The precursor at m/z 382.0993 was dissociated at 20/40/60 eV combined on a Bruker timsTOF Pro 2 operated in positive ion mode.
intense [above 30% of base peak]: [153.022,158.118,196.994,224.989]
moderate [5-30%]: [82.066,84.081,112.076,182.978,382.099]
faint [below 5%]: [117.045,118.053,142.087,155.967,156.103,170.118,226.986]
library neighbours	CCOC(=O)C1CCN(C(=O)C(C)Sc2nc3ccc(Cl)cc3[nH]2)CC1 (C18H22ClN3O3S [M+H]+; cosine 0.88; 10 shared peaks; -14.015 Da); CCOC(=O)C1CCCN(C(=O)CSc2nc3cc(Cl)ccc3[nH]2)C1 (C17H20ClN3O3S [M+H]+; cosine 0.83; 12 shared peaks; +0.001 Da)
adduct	[M+H]+
formula	C17H20ClN3O3S
precursor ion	C17H21ClN3O3S+
fragments	224.989 C9H6ClN2OS+, 196.994 C8H6ClN2S+, 182.978 C7H4ClN2S+, 158.118 C8H16NO2+, 153.022 C7H6ClN2+, 112.076 C6H10NO+, 84.081 C5H10N+, 82.066 C5H8N+
diagnostic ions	84.081 = tetrahydropyridinium (piperidine type)
smiles	CCOC(=O)C1CCN(C(=O)CSc2nc3ccc(Cl)cc3[nH]2)CC1
